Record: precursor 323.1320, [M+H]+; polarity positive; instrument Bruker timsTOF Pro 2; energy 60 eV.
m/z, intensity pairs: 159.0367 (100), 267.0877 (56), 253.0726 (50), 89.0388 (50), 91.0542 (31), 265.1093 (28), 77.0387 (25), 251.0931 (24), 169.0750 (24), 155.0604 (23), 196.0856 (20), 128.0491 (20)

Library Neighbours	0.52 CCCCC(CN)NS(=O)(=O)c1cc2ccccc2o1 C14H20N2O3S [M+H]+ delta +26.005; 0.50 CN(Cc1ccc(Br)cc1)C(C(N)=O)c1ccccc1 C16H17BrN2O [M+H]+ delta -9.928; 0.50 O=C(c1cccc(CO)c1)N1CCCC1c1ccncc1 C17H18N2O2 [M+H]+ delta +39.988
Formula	C15H16F2N4O2
Fragments	267.0877 C14H11N4O2+; 253.0726 C13H9N4O2+; 159.0367 C6H5F2N2O+; 91.0542 C7H7+; 89.0388 C7H5+
Smiles	CNC(=O)c1ccc(C)c(NC(=O)c2cn(C)nc2C(F)F)c1
